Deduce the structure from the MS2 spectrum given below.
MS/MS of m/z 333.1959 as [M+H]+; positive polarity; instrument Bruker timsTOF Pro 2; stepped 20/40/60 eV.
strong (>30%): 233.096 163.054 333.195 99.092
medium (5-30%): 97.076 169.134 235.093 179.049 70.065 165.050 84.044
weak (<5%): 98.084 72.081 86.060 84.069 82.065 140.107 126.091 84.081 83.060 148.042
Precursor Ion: C14H29N4O3S+
Formula: C14H28N4O3S
Smiles: CN1CCN(S(=O)(=O)N2CCC(N3CCOCC3)CC2)CC1
